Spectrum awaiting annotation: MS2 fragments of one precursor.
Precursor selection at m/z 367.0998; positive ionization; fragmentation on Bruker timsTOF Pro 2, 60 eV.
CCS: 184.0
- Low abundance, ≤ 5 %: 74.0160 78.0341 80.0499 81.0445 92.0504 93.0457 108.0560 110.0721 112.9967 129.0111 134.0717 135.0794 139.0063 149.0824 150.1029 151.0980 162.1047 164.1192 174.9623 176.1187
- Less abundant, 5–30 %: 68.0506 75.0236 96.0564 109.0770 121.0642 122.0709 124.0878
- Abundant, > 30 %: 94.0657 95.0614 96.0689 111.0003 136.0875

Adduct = [M+H]+
Formula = C16H19ClN4O2S
Smiles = C=CCN(Cc1nc(C2CC2)nn1C)S(=O)(=O)c1cccc(Cl)c1
Name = 3-chloro-N-[(3-cyclopropyl-1-methyl-1H-1,2,4-triazol-5-yl)methyl]-N-(prop-2-en-1-yl)benzene-1-sulfonamide
